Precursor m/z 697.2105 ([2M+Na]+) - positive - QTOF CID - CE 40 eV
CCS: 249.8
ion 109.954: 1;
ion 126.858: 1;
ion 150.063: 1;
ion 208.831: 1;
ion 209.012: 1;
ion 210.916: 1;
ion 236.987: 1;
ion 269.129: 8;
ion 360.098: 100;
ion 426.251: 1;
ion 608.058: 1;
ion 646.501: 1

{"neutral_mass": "337.1096", "formula": "C15H19N3O4S", "groups": "amide, sulfonamide, pyridine, piperidine, furan", "smiles": "C1CC(S(=O)(=O)NC)CN(C(=O)c2cc3nc(C)ccc3o2)C1", "name": "N-methyl-1-{5-methylfuro[3,2-b]pyridine-2-carbonyl}piperidine-3-sulfonamide"}
